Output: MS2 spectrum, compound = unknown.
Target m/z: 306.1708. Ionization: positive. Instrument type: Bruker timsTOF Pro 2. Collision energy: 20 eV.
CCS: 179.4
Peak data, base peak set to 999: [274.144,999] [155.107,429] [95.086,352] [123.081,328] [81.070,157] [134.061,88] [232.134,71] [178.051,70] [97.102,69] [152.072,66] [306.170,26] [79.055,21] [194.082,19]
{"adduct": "[M+H]+", "formula": "C17H23NO4", "smiles": "COC1CCCC(CC(=O)Nc2ccc(C(=O)O)c(C)c2)C1"}
